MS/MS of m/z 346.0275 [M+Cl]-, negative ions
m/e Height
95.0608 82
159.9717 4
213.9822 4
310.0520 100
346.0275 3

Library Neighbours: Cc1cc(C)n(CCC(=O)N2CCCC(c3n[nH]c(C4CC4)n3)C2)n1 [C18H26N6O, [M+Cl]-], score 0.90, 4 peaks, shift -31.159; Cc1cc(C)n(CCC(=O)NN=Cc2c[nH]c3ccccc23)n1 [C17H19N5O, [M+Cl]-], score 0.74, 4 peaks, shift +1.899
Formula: C14H15Cl2N3O
Smiles: Cc1cc(C)n(CCC(=O)Nc2cc(Cl)cc(Cl)c2)n1
Instrument: Orbitrap ID-X
Collision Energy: merged NCE 15/20/60
